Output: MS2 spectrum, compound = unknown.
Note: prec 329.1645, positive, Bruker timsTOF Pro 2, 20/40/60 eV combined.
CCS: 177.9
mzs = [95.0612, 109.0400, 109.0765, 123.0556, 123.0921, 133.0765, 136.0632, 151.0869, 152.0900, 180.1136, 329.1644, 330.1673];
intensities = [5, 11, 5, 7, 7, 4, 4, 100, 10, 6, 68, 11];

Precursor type [M+H]+; M(neutral) = 329.1645 - 1.0073 = 328.1572 Da.
Formula: C14H24N4O3S, +1.0 ppm, RDBE 5 (one of 41 candidates at 10 ppm).
How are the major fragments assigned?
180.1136 C9H14N3O+, loss of C5H11NO2S
151.0869 C8H11N2O+, loss of C6H14N2O2S
136.0632 C7H8N2O+, loss of C7H17N2O2S
133.0765 C8H9N2+, loss of C6H16N2O3S
123.0921 C7H11N2+, loss of C7H14N2O3S
109.0765 C6H9N2+, loss of C8H16N2O3S
109.0400 C5H5N2O+, loss of C9H20N2O2S
Annotated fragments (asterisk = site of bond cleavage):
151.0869 *C(=O)c1c(C)n[nH]c1C(C)C
123.0921 *c1c(C)n[nH]c1C(C)C
109.0400 *C(=O)c1c(C)n[nH]c1*
Identity: N-ethyl-1-[3-methyl-5-(propan-2-yl)-1H-pyrazole-4-carbonyl]pyrrolidine-3-sulfonamide, C14H24N4O3S, structure CCNS(=O)(=O)C1CCN(C(=O)c2c(C)n[nH]c2C(C)C)C1.
